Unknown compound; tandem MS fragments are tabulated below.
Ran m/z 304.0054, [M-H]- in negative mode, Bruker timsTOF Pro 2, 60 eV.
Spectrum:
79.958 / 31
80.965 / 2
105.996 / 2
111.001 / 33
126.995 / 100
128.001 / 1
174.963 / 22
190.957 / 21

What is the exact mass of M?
305.0125
Which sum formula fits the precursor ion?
C11H11ClNO5S-
Major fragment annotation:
174.963 C6H4ClO2S-; 111.001 C6H4Cl-; 79.958 O3S-
Any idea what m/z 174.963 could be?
C6H4ClO2S-
Name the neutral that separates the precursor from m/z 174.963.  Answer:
C5H7NO3
What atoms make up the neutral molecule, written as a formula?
C11H12ClNO5S
Q: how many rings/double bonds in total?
6
What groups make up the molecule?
carboxylic acid; sulfonamide; benzene ring; morpholine; aryl chloride
Molecular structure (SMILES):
O=C(O)C1COCCN1S(=O)(=O)c1cccc(Cl)c1
